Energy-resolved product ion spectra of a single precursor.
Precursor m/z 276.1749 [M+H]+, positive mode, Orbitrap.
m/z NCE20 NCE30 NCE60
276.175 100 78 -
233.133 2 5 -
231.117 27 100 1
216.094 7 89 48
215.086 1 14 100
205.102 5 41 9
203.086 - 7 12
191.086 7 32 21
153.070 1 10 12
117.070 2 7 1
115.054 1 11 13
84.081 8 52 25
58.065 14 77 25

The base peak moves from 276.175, C20H22N+, at the lowest energy to 215.086, C17H11+, at the highest.
Question: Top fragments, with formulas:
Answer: 231.117 C18H15+; 216.094 C17H12+; 215.086 C17H11+; 205.102 C16H13+; 203.086 C16H11+; 191.086 C15H11+; 153.070 C12H9+; 115.054 C9H7+
Question: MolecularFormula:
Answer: C20H21N
Question: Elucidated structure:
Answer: CN(C)CCC=C1c2ccccc2C=Cc2ccccc21
Question: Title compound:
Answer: cyclobenzaprine
